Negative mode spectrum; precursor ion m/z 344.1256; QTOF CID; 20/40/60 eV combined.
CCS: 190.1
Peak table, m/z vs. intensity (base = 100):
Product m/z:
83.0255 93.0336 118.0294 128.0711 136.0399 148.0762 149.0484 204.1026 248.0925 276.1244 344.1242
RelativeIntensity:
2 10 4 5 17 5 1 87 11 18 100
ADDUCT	[M-H]-
FORMULA	C17H19N3O5
SMILES	Cc1nc(COc2ccccc2C(=O)N2CCC(C)(C(=O)O)C2)no1
